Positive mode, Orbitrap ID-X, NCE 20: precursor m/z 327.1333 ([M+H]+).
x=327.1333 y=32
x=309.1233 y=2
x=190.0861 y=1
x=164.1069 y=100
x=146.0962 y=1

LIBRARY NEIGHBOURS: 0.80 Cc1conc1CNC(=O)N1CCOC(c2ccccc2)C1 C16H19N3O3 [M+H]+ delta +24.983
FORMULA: C18H18N2O4
SMILES: O=C(Nc1ccc2c(c1)OCO2)N1CCOC(c2ccccc2)C1
